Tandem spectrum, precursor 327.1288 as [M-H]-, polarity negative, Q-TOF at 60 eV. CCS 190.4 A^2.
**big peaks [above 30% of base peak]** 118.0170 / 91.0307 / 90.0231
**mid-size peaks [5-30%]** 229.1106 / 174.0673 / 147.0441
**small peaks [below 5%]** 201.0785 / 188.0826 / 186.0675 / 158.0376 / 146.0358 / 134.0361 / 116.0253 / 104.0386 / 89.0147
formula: C17H20N4OS
smiles: N#Cc1c[nH]c(C(=O)NCC2CCN(Cc3cccs3)CC2)c1
